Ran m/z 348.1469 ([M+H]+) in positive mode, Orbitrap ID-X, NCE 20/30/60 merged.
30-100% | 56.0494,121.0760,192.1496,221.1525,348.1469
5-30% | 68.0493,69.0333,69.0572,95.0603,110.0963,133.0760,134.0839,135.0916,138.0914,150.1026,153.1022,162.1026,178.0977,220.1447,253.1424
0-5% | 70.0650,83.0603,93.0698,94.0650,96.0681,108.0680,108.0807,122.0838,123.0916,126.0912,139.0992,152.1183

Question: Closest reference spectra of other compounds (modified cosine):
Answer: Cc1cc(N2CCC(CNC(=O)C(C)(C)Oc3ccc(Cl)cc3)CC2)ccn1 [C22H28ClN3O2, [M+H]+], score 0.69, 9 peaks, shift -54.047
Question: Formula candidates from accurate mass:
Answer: C18H22ClN3O2 (-1.2 ppm), C11H21F4N5OS (-1.9 ppm), C16H26FNO2S2 (+2.1 ppm), C11H27ClFN5S2 (+4.6 ppm), C15H22FNO7 (+4.6 ppm); 29 CHNOPSFCl formulas within 5 ppm
Question: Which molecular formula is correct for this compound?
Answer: C18H22ClN3O2
Question: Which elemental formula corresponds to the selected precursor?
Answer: C18H23ClN3O2+
Question: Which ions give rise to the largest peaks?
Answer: 220.1447 C12H18N3O+, 192.1496 C11H18N3+, 121.0760 C7H9N2+, 95.0603 C5H7N2+, 56.0494 C3H6N+
Question: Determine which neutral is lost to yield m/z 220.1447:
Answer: C6H5ClO
Question: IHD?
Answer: 9
Question: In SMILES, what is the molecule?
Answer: Cc1cnn(CC2CN(C(=O)C(C)(C)Oc3ccc(Cl)cc3)C2)c1
Question: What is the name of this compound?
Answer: 2-(4-chlorophenoxy)-2-methyl-1-{3-[(4-methyl-1H-pyrazol-1-yl)methyl]azetidin-1-yl}propan-1-one
